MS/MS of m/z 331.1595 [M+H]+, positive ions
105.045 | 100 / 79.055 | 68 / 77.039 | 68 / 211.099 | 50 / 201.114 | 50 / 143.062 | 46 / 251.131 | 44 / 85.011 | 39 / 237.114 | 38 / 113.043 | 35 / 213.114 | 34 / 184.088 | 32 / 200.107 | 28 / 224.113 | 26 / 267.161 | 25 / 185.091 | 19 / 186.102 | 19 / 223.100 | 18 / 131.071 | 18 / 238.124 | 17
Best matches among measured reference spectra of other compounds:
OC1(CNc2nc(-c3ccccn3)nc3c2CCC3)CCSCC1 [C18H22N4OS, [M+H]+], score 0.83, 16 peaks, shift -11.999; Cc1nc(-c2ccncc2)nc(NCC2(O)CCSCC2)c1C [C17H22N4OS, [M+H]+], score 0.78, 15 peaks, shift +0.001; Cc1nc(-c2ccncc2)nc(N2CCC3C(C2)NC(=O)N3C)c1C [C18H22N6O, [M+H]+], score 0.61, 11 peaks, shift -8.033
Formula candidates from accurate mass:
C17H22N4OS (+2.4 ppm), C14H20F6N2 (-2.6 ppm), C11H27ClN4O3S (+9.0 ppm); 46 CHNOPSFCl formulas within 10 ppm
Best-fit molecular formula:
C17H22N4OS
What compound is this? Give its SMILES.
c1(-c2ccccn2)nc(C)c(C)c(NCC2(O)CCSCC2)n1
Instrument:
Bruker timsTOF Pro 2
Which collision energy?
60 eV
CCS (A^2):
183.0
